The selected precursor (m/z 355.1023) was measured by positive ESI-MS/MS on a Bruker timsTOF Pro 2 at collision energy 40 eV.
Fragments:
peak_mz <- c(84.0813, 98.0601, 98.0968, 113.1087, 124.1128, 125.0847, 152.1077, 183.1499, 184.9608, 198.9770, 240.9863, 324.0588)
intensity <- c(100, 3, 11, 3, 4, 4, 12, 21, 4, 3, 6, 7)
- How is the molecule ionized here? [M+H]+
- Formula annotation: C16H23BrN2O2
- Structure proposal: C1(NC)CCCN(C(=O)CCCOc2ccccc2Br)C1
